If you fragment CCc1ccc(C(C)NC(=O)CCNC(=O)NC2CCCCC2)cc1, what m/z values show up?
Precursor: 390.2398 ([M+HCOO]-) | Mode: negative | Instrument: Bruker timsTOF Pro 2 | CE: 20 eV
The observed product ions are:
DOMINANT [30-100%] at m/z 202.124 [C13H16NO-] / 219.151 [C13H19N2O-] / 344.236 [C20H30N3O2-].
MINOR [0-5%] at m/z 390.242.
Ion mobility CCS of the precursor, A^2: 201.4
